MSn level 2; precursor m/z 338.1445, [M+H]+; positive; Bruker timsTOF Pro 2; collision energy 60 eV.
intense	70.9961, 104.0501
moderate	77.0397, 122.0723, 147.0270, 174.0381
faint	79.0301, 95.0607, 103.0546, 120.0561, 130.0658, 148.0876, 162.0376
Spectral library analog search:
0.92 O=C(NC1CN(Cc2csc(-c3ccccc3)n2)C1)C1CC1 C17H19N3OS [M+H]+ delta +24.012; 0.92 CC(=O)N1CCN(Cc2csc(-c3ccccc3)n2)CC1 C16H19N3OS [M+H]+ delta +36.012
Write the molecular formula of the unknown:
C18H19N5S
Annotated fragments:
174.0381 C10H8NS+; 148.0876 C8H10N3+; 122.0723 C6H8N3+; 77.0397 C6H5+
Substructure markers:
77.0397 = phenyl
Compound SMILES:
c1ccc(-c2nc(CN3CCN(c4cnccn4)CC3)cs2)cc1
